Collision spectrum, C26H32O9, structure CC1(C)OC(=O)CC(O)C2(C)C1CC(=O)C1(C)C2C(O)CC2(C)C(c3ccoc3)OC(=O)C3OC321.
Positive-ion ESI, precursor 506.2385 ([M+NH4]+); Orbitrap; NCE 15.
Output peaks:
above 30% of base peak: [489.213, 161.060]
5-30%: [411.182, 427.211, 428.095, 409.202, 339.195, 401.196, 367.194]
